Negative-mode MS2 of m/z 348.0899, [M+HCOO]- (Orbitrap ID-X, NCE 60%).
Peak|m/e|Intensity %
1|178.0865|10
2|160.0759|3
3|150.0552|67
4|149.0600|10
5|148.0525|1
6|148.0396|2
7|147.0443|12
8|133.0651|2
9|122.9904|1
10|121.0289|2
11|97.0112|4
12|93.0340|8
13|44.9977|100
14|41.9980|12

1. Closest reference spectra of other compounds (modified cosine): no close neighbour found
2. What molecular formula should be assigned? C16H17NO3S
3. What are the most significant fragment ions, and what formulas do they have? 178.0865 C10H12NO2-, 160.0759 C10H10NO-, 150.0552 C8H8NO2-, 149.0600 C9H9O2-, 147.0443 C9H7O2-, 97.0112 C5H5S-, 93.0340 C6H5O-, 41.9980 CNO-
4. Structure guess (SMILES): O=C(Cc1cccs1)NCC1(O)CCOc2ccccc21
